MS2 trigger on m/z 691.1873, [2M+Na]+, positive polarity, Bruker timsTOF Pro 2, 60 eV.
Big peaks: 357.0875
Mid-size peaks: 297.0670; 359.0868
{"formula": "C16H18N2O4S", "fragments": "297.0670 C14H14N2NaO2S+", "rdbe": "9", "smiles": "COC(=O)C1(NS(=O)(=O)c2cccc3cccnc23)CCCC1"}
